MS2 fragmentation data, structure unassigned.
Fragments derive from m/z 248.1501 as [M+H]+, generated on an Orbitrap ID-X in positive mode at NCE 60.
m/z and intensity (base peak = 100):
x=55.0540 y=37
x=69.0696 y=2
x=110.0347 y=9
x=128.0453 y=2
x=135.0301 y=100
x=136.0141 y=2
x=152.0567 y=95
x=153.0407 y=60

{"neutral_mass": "247.1433", "fragments": "152.0567 C5H6N5O+; 135.0301 C5H3N4O+; 55.0540 C4H7+", "formula": "C12H17N5O", "smiles": "Nc1nc(OCC2CCCCC2)c2[nH]cnc2n1"}
